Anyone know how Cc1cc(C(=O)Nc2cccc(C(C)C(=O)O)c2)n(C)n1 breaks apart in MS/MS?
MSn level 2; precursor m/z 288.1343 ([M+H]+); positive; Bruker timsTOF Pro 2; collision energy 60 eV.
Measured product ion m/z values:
strong (>30%): 77.0392 [C6H5+] 91.0548 [C7H7+] 97.0767 [C5H9N2+] 103.0546 [C8H7+] 123.0558 [C6H7N2O+]
medium (5-30%): 117.0573 [C8H7N+] 119.0494 [C8H7O+] 128.0500 [C9H6N+]
